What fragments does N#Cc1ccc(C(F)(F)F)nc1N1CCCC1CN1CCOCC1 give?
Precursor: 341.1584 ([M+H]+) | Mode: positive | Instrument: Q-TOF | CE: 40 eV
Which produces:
s (over 30%): m/z 200.044 [C8H5F3N3+]	254.090 [C12H11F3N3+]
m (5 to 30%): m/z 212.045 [C9H5F3N3+]	226.059 [C10H7F3N3+]
w (up to 5%): m/z 100.076 [C5H10NO+]	180.038	188.044 [C7H5F3N3+]	198.028 [C8H3F3N3+]	217.057 [C12H7F2N2+]	234.084	237.063 [C12H8F3N2+]
